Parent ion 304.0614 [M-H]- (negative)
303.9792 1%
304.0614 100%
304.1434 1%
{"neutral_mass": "305.0688", "candidate_formulas": "C10H12F5NO4 (+0.1 ppm), C10H21ClFNO2S2 (+0.2 ppm), C18H11NO4 (-0.4 ppm), C19H12FNS (+4.0 ppm), C11H8F5N5 (-4.3 ppm); 32 CHNOPSFCl formulas within 5 ppm", "formula": "C18H11NO4", "precursor_ion": "C18H10NO4-", "instrument": "Orbitrap ID-X", "collision_energy": "NCE 20"}
